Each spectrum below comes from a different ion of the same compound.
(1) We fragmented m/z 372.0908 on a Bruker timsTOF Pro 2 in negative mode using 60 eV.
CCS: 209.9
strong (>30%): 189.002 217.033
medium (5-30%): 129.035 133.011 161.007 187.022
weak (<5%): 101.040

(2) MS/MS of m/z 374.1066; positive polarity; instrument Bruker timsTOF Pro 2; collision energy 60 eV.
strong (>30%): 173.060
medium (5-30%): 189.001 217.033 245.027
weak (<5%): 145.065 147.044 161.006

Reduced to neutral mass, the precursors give 373.0981 from 372.0908 as [M-H]-, 373.0993 from 374.1066 as [M+H]+.
formula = C19H19NO5S
fragments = from the [M+H]+ precursor, 245.027 C13H9O3S+, 217.033 C12H9O2S+, 189.001 C10H5O2S+
name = 1-[5-(2,3-dihydro-1,4-benzodioxin-6-yl)thiophene-2-carbonyl]piperidine-3-carboxylic acid
smiles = O=C(O)C1CCCN(C(=O)c2ccc(-c3ccc4c(c3)OCCO4)s2)C1
